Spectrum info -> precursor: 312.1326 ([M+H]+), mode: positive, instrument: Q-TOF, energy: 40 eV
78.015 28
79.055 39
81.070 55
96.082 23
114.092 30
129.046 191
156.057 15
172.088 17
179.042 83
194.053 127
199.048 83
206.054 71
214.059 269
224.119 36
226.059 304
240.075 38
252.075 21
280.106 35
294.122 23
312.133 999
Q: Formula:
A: C15H16F3N3O
Q: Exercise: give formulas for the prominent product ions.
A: 226.059 C10H7F3N3+; 214.059 C9H7F3N3+; 199.048 C9H6F3N2+
Q: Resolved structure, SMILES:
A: OCC1CCCN(c2nc(C(F)(F)F)nc3ccccc23)C1
